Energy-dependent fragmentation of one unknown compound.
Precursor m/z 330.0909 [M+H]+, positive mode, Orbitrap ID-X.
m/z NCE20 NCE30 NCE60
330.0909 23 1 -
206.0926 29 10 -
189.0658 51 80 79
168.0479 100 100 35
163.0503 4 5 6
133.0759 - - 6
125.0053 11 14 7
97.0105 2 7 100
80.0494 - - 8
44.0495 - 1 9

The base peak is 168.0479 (C8H10NOS+) when the collision energy is low and 97.0105 (C5H5S+) when it is high.
FRAGMENTS: 206.0926 C10H12N3O2+; 189.0658 C10H9N2O2+; 168.0479 C8H10NOS+; 125.0053 C6H5OS+; 97.0105 C5H5S+
FORMULA: C16H15N3O3S
SMILES: O=C(Cc1cccs1)NCCn1nc(-c2ccco2)ccc1=O
